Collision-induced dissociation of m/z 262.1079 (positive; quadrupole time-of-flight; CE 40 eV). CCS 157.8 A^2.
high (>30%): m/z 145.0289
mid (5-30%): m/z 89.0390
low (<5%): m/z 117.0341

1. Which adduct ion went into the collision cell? [M+H]+
2. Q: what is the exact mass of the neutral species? 261.1001
3. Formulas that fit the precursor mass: C14H15NO4 (+2.0 ppm), C11H16FNO5 (-2.4 ppm), C7H12F5N5 (-2.5 ppm), C12H17F2NOS (+2.8 ppm), C12H12FN5O (-7.5 ppm); 17 CHNOPSFCl formulas within 10 ppm
4. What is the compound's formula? C14H15NO4
5. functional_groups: amide, alcohol, benzene ring, pyrrolidine, furan
6. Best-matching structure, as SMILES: O=C(c1coc2ccccc12)N1CC(O)CC1CO
7. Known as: (3R,5S)-1-(1-benzofuran-3-carbonyl)-5-(hydroxymethyl)pyrrolidin-3-ol
